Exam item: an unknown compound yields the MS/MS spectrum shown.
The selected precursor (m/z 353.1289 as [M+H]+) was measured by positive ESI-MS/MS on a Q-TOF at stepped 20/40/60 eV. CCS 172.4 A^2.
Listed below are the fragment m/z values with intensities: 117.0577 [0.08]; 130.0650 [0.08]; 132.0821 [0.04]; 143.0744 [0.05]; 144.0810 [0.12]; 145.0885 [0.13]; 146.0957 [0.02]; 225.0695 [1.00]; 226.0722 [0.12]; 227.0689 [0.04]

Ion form [M+H]+; neutral M computed as 353.1289 - 1.0073 = 352.1216.
Accurate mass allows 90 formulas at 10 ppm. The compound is C15H20N4O4S (+3.1 ppm, 8 rings plus double bonds).
My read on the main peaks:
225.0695 C10H13N2O2S+, loss of C5H8N2O2
145.0885 C10H11N+, loss of C5H10N3O4S
144.0810 C10H10N+, loss of C5H11N3O4S
143.0744 C10H9N+, loss of C5H12N3O4S
132.0821 C9H10N+, loss of C6H11N3O4S
130.0650 C9H8N+, loss of C6H13N3O4S
Formula C15H20N4O4S - structure COCCc1noc(CN2CCCc3ccc(S(N)(=O)=O)cc32)n1.
